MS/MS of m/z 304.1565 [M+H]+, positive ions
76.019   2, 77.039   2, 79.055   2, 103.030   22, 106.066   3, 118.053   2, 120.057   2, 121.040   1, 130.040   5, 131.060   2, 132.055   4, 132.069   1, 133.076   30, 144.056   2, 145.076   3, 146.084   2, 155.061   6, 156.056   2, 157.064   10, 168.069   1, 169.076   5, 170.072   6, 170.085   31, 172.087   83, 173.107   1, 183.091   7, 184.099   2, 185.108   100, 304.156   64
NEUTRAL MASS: 303.1484
FORMULA: C18H17N5
PRECURSOR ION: C18H18N5+
RDBE: 13
GROUPS: nitrile, benzene ring, pyridine, pyrrolidine, imidazole
SMILES: Cc1ccc2[nH]c(C3CCCN3c3ccc(C#N)cn3)nc2c1
NAME: 6-[2-(5-methyl-1H-1,3-benzodiazol-2-yl)pyrrolidin-1-yl]pyridine-3-carbonitrile
INSTRUMENT: Bruker timsTOF Pro 2
COLLISION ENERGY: stepped 20/40/60 eV
CCS: 177.7
